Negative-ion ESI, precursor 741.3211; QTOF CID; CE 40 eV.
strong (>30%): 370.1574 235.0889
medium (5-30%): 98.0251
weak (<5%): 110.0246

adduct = [2M-H]-
formula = C20H22FN3O3
fragments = 370.1574 C20H21FN3O3-; 235.0889 C12H12FN2O2-; 98.0251 C4H4NO2-
smiles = Cc1cc(C)c(CNC(=O)C2CC(=O)N(c3ccc(C)c(F)c3)C2)c(=O)[nH]1
